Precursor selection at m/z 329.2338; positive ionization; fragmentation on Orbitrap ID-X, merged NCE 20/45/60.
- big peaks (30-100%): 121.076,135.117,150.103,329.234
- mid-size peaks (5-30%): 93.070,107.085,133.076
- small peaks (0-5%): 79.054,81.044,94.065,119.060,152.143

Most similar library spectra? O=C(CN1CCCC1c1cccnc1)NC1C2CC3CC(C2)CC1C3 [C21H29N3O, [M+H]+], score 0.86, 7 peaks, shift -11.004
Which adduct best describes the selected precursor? [M+H]+
Which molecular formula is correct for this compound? C19H28N4O
Major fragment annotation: 150.103 C8H12N3+; 135.117 C10H15+; 133.076 C8H9N2+; 121.076 C7H9N2+; 107.085 C8H11+; 93.070 C7H9+; 81.044 C4H5N2+; 79.054 C6H7+
Translate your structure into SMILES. C1(NC(=O)CN2CCCC2c2ccn[nH]2)C2CC3CC(C2)CC1C3
